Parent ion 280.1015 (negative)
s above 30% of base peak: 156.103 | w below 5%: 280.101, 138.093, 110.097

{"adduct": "[M-H]-", "formula": "C14H19NO3S", "groups": "carboxylic acid, amide, piperidine, thiophene", "smiles": "C1CCN(C(=O)Cc2ccsc2)C(CCC(=O)O)C1", "instrument": "Bruker timsTOF Pro 2", "collision_energy": "20/40/60 eV combined", "ccs": "165.4"}
